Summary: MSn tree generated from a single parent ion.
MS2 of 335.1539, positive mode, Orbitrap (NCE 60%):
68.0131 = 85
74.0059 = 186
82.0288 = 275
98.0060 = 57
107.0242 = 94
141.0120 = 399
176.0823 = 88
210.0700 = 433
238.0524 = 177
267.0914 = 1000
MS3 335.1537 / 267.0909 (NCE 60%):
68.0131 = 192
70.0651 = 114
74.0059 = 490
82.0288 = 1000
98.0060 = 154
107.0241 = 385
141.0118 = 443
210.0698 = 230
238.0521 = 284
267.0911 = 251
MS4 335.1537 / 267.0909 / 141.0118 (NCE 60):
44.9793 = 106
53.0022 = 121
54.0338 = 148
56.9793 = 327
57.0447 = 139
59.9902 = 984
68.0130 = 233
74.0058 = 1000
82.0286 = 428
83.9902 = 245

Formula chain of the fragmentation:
C16H23N4O2S+, minus C5H8 gives C11H15N4O2S+
{"adduct": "[M+H]+", "formula": "C16H22N4O2S", "smiles": "CCCc1nc(SC2CCCC2)c2c(=O)n(C)c(=O)n(C)c2n1"}
